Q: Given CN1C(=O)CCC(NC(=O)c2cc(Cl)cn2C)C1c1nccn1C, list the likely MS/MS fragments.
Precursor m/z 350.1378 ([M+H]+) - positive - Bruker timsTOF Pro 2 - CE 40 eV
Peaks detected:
# m/e  norm. int.  assignment
83.060  150  C4H7N2+
109.076  76  C6H9N2+
142.006  999  C6H5ClNO+
176.082  54  C9H10N3O+
192.113  114  C10H14N3O+
204.077  111  C10H10N3O2+
236.059  66  C11H11ClN3O+
